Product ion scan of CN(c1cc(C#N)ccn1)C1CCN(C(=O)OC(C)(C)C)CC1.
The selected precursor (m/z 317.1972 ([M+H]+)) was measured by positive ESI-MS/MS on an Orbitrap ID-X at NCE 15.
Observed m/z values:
large (over 30%) | 261.135
medium (5 to 30%) | 84.081 128.071 134.071 217.145
small (up to 5%) | 57.070
